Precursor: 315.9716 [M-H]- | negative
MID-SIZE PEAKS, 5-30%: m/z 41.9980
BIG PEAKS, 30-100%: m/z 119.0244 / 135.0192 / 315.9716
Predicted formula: C13H8BrN3O2. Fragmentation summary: 41.9980 CNO-. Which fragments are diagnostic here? 41.9980 = cyanate. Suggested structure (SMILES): O=c1[nH]cccc1-c1nc(-c2ccccc2Br)no1. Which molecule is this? 3-[3-(2-BROMOPHENYL)-1,2,4-OXADIAZOL-5-YL]-1,2-DIHYDROPYRIDIN-2-ONE. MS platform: Orbitrap ID-X. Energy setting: stepped or merged NCE 20/30/60.
